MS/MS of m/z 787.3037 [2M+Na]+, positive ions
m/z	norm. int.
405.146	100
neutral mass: 382.1576
formula: C19H22N6OS
precursor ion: C38H44N12NaO2S2+
instrument: Bruker timsTOF Pro 2
collision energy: 40 eV
ccs: 282.1
